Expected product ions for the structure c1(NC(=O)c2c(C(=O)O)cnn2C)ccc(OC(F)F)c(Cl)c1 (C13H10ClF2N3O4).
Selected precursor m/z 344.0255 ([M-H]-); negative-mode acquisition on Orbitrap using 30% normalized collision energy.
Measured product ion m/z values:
300.0353, 1.000 C12H9ClF2N3O2-
167.9852, 0.562 C7H3ClNO2-
81.0453, 0.083 C4H5N2-
217.9820, 0.080
249.0305, 0.061
197.9758, 0.039 C8H2ClFNO2-
54.0344, 0.025
